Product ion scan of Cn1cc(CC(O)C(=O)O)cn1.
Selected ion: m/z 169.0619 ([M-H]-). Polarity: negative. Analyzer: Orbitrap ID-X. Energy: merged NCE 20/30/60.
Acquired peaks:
m/z: 65.0265,65.9980,72.9927,80.0501,81.0215,96.0450,107.0611,108.0323,123.0560,151.0509,169.0615
rel. int.: 3,3,6,7,8,11,2,8,100,22,75
ion: C4H3N-,-,C2HO3-,C5H6N-,-,C5H6NO-,C6H7N2-,C5H4N2O-,C6H7N2O-,C7H7N2O2-,C7H9N2O3-
